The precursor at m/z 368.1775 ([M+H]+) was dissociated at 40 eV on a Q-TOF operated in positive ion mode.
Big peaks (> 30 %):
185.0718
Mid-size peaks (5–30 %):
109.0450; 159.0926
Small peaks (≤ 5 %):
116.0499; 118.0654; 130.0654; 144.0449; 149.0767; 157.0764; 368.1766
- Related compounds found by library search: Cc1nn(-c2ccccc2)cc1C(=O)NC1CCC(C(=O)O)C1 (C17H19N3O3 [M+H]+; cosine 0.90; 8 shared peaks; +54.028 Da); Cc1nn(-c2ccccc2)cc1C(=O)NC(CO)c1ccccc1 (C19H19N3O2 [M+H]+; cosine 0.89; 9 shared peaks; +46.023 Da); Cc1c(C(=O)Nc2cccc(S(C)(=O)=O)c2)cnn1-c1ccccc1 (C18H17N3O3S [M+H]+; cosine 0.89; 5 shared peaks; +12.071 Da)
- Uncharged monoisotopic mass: 367.1696
- What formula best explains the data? C21H22FN3O2
- Calculated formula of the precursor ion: C21H23FN3O2+
- Compound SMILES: C(NC(=O)c1cc(C)n(-c2ccccc2)n1)C(CO)Cc1ccccc1F
